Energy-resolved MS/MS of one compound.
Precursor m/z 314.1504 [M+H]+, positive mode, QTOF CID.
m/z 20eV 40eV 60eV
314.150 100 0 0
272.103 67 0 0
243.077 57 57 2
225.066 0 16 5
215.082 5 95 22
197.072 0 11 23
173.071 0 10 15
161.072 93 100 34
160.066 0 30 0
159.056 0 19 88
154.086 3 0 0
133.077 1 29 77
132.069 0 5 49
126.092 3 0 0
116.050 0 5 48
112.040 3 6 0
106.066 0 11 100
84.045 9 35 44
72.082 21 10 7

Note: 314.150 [C17H20N3O3+] is the top peak at low CE, replaced by 106.066 [C7H8N+] once the energy is high.
Formula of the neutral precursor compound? C17H19N3O3
What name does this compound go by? N-[4-(1,3-oxazol-5-yl)phenyl]-5-oxo-1-(propan-2-yl)pyrrolidine-3-carboxamide
SMILES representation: CC(C)N1CC(C(=O)Nc2ccc(-c3cnco3)cc2)CC1=O
